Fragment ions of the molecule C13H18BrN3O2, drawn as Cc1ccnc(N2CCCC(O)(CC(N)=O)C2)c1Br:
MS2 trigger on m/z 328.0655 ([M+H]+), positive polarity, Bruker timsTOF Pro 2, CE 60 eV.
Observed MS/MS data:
m/z=77.0396, height=0.17
m/z=91.0424, height=0.15
m/z=93.0580, height=0.13
m/z=119.0615, height=0.17
m/z=145.0779, height=0.12
m/z=169.9607, height=1.00
m/z=185.1082, height=0.22
m/z=186.9874, height=0.40
m/z=198.9876, height=0.98
m/z=222.9873, height=0.14
m/z=223.9948, height=0.15
m/z=225.0024, height=0.18
m/z=237.0024, height=0.14
m/z=249.0027, height=0.25
m/z=250.0095, height=0.14
m/z=265.0342, height=0.42
Ion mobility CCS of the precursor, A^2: 160.4
